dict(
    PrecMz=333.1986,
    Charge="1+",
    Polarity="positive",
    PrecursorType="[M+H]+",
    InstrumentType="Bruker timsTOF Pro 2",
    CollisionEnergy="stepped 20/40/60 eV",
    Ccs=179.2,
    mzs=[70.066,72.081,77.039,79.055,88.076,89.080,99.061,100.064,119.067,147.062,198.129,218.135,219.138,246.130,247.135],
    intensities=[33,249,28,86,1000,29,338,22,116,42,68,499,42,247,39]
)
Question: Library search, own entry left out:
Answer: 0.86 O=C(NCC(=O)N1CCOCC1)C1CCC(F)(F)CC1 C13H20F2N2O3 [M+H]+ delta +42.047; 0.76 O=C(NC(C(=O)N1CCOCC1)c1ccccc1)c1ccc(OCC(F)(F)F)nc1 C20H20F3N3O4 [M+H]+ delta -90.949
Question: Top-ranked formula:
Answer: C16H26F2N2O3
Question: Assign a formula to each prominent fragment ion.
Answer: 246.130 C12H18F2NO2+, 218.135 C11H18F2NO+, 198.129 C11H17FNO+, 147.062 C7H9F2O+, 119.067 C6H9F2+, 99.061 C6H8F+, 88.076 C4H10NO+, 72.081 C4H10N+
Question: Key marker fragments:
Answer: 72.081 = valine immonium
Question: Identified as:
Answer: 4,4-difluoro-N-[3-methyl-1-(morpholin-4-yl)-1-oxobutan-2-yl]cyclohexane-1-carboxamide
Question: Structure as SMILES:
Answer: C(NC(=O)C1CCC(F)(F)CC1)(C(=O)N1CCOCC1)C(C)C
